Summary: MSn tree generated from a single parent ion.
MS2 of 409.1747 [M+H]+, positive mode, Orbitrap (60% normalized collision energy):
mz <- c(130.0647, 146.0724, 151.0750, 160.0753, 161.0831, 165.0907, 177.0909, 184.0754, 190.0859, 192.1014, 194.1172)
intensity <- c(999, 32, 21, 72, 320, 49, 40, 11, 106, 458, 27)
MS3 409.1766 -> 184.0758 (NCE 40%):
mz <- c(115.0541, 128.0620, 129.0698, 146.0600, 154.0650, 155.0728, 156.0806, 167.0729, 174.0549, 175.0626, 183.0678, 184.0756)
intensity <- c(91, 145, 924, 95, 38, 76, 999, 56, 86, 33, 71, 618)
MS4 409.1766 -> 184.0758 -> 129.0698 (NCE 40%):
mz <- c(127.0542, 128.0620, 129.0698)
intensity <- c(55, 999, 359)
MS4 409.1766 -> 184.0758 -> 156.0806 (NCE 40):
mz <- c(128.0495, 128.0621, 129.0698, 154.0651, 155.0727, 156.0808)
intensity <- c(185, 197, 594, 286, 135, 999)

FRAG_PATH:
C23H25N2O5+ -(C11H15NO4)-> C12H10NO+ -(C2HNO)-> C10H9+
C23H25N2O5+ -(C11H15NO4)-> C12H10NO+ -(CO)-> C11H10N+
- Provide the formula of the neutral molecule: C23H24N2O5
- What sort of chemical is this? Organoheterocyclic compounds > Indoles and derivatives > Tryptamines and derivatives
- Structure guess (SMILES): COc1cc2c(cc1OC)CN(C(=O)CCc1c[nH]c3ccccc13)C(C(=O)O)C2
